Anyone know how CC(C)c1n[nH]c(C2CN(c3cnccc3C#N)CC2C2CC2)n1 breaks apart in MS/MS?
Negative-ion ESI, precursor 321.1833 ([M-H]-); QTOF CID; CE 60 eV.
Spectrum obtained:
80.0498: 6; 108.0570: 8; 118.0402: 10; 123.0807: 26; 132.0560: 4; 133.0634: 4; 136.0887: 7; 158.0723: 5; 173.0941: 9; 174.1039: 100; 175.1131: 6; 190.1350: 5
CCS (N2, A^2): 185.1
